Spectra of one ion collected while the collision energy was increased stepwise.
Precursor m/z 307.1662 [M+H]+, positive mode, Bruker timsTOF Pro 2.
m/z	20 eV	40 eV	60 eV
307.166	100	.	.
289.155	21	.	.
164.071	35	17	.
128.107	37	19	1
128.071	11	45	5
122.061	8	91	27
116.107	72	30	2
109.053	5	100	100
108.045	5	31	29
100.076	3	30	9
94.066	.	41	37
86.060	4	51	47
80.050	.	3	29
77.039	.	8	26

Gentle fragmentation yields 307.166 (C16H23N2O4+) as the main ion, while stronger fragmentation makes 109.053 (C6H7NO+) the main ion.
FRAGMENTS: 289.155 C16H21N2O3+, 164.071 C9H10NO2+, 128.107 C7H14NO+, 128.071 C6H10NO2+, 122.061 C7H8NO+, 116.107 C6H14NO+, 109.053 C6H7NO+, 108.045 C6H6NO+
FORMULA: C16H22N2O4
SMILES: C(Oc1ccc(NC(C)=O)cc1)C(=O)N1CCOC(CC)C1
